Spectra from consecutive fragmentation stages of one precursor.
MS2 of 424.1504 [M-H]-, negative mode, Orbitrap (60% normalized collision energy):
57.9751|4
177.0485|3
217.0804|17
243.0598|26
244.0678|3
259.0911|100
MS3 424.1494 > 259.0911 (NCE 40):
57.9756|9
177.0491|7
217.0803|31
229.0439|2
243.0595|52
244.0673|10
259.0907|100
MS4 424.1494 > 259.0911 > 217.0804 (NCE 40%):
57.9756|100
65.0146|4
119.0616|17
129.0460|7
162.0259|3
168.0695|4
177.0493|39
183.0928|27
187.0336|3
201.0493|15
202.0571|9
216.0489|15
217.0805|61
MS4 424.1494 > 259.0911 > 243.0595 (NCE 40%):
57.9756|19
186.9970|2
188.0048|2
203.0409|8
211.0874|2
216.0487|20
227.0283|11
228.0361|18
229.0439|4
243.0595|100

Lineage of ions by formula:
C23H23FN3O2S- -(C9H8FNO)-> C14H15N2OS- -(C2H2O)-> C12H13N2S-
C23H23FN3O2S- -(C9H8FNO)-> C14H15N2OS- -(CH4)-> C13H11N2OS-
1. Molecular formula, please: C23H24FN3O2S
2. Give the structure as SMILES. CCc1c(C#N)c(SCCC(=O)Nc2ccc(F)cc2)nc2c1C(=O)CC(C)(C)C2
